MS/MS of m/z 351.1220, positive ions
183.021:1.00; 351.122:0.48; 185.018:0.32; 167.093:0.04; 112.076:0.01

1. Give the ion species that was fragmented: [M+H]+
2. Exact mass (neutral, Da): 350.1146
3. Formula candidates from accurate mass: C16H19ClN4O3 (+0.4 ppm), C12H23ClF3N2O2P (+2.7 ppm), C16H24ClFO3S (+8.1 ppm); 99 CHNOPSFCl formulas within 10 ppm
4. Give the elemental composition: C16H19ClN4O3
5. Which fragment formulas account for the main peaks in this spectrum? 183.021 C9H8ClO2+; 167.093 C7H11N4O+
6. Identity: 4-[(3S,4S)-1-[(8-chloro-2,3-dihydro-1,4-benzodioxin-6-yl)methyl]-4-methoxypyrrolidin-3-yl]-1H-1,2,3-triazole
7. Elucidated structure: COC1CN(Cc2cc(Cl)c3c(c2)OCCO3)CC1c1c[nH]nn1
8. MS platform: Bruker timsTOF Pro 2
9. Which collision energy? 20 eV
10. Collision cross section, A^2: 183.8
